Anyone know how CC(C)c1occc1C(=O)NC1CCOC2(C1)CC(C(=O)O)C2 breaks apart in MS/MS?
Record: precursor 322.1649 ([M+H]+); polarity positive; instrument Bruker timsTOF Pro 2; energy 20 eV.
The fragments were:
#m/z (Th);Rel. Int.;Annotation
93.071;0.09;C7H9+
121.065;0.07;C8H9O+
137.060;1.00;C8H9O2+
151.076;0.07;C9H11O2+
154.087;0.45;C8H12NO2+
192.102;0.07;C11H14NO2+
304.155;0.05;C17H22NO4+
322.165;0.12;C17H24NO5+
Ion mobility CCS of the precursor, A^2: 180.0
